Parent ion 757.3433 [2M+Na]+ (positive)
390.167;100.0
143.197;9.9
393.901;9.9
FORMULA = C22H25NO4
PRECURSOR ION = C44H50N2NaO8+
FRAGMENTS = 390.167 C22H25NNaO4+
INSTRUMENT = Bruker timsTOF Pro 2
COLLISION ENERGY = 20 eV
CCS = 248.1
